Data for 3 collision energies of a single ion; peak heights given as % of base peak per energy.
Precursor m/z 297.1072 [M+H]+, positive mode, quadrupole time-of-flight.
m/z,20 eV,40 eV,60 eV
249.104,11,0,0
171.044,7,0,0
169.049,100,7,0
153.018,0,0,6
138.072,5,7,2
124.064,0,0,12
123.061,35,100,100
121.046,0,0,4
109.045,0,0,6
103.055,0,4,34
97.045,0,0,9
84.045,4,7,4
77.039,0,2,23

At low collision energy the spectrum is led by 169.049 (C9H10FS+); at high energy, 123.061 (C8H8F+) takes over.
FORMULA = C14H17FN2O2S
NAME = (2R)-N-({4-fluoro-2-[(methylsulfanyl)methyl]phenyl}methyl)-5-oxopyrrolidine-2-carboxamide
SMILES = CSCc1cc(F)ccc1CNC(=O)C1CCC(=O)N1
